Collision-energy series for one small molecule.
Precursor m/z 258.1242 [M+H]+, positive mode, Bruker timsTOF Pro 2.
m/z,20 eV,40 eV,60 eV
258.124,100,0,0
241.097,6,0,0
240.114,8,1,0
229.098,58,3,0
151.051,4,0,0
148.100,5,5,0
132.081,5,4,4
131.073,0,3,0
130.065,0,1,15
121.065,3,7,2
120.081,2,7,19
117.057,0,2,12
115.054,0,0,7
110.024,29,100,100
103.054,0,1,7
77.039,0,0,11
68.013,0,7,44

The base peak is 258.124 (C14H16N3O2+) when the collision energy is low and 110.024 (C5H4NO2+) when it is high.
{"formula": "C14H15N3O2", "smiles": "Cc1ocnc1C(=O)Nc1ccc2c(c1)CNCC2", "name": "5-methyl-N-(1,2,3,4-tetrahydroisoquinolin-7-yl)-1,3-oxazole-4-carboxamide"}
